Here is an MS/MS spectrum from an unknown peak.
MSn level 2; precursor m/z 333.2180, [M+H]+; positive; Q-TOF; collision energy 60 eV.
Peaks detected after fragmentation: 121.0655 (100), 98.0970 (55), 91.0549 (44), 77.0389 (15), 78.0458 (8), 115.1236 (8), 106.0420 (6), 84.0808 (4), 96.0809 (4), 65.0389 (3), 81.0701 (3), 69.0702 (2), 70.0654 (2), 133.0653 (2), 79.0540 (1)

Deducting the [M+H]+ adduct from the precursor gives 333.2180 - 1.0073 = 332.2107 Da.
Of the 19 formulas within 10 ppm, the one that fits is C19H28N2O3 (+2.2 ppm, RDBE 7).
Consistent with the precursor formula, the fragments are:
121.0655 C8H9O+, loss of C11H20N2O2
115.1236 C6H15N2+, loss of C13H14O3
106.0420 C7H6O+, loss of C12H23N2O2
98.0970 C6H12N+, loss of C13H17NO3
91.0549 C7H7+, loss of C12H22N2O3; benzyl/tropylium
78.0458 C6H6+, loss of C13H23N2O3
77.0389 C6H5+, loss of C13H24N2O3; phenyl
Portions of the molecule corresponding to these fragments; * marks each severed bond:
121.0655 *Cc1cccc(OC)c1
115.1236 *NCC1CCCN(*)C1
106.0420 *c1cccc(OC)c1
98.0970 *CC1CCCN(*)C1
With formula C19H28N2O3, the structure that explains the spectrum is COc1cccc(CC(=O)N2CCCC(CNC(=O)C(C)C)C2)c1.
